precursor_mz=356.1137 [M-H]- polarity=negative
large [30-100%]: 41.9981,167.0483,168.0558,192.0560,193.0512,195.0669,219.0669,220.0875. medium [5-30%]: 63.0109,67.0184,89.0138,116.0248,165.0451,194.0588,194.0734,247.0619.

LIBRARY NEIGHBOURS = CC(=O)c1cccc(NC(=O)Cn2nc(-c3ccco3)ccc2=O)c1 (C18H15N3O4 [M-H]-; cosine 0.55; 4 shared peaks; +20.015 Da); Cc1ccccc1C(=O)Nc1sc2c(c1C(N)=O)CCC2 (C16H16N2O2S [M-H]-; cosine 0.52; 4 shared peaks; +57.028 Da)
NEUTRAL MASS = 357.1226
FORMULA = C20H15N5O2
FRAGMENTS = 195.0669 C11H7N4-, 193.0512 C11H5N4-, 167.0483 C10H5N3-
DIAGNOSTIC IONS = 41.9981 = cyanate
GROUPS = amide, pyridine, furan, pyrazole, alkyne
SMILES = C#CCNC(=O)c1cc(-c2cccnc2)nc2c1cnn2Cc1ccco1
INSTRUMENT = Orbitrap ID-X
COLLISION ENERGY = 60% (normalized)
